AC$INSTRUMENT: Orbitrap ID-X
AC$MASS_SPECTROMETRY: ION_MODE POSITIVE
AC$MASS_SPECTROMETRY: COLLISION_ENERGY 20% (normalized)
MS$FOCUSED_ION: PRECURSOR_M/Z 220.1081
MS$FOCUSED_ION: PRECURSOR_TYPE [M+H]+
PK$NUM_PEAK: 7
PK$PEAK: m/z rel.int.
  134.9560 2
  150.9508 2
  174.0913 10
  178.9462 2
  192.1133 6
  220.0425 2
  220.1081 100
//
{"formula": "C11H13N3O2", "smiles": "Cc1ccc(C)n1-c1c(C(=O)O)cnn1C", "name": "5-(2,5-dimethyl-1H-pyrrol-1-yl)-1-methyl-1H-pyrazole-4-carboxylic acid"}
